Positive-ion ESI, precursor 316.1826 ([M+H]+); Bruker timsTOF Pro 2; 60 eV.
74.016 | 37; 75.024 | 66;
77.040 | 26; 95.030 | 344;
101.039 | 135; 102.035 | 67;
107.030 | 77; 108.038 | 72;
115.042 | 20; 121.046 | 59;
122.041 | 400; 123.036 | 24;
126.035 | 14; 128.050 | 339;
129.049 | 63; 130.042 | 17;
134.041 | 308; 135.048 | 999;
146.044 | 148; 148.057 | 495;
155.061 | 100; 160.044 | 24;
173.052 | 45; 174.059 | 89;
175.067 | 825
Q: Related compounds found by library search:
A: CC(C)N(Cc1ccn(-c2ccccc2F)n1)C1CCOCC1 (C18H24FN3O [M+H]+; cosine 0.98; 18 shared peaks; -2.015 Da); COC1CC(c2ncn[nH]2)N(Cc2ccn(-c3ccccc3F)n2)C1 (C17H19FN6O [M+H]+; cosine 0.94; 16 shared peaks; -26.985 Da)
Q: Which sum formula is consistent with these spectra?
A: C18H22FN3O
Q: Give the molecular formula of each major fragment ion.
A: 175.067 C10H8FN2+; 174.059 C10H7FN2+; 173.052 C10H6FN2+; 155.061 C10H7N2+; 95.030 C6H4F+
Q: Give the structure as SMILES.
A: Fc1ccccc1-n1ccc(CN2CCCC3(CCOC3)C2)n1
